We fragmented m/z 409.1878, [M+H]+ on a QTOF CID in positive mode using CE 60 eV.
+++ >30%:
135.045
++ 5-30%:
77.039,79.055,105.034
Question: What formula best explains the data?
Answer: C22H24N4O4
Question: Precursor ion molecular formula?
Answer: C22H25N4O4+
Question: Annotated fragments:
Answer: 135.045 C8H7O2+, 105.034 C7H5O+, 79.055 C6H7+, 77.039 C6H5+
Question: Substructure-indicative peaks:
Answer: 135.045 = methylenedioxybenzyl or methoxybenzoyl; 77.039 = phenyl
Question: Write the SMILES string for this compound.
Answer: O=C1CN(C(=O)CN2CCN(Cc3ccc4c(c3)OCO4)CC2)c2ccccc2N1
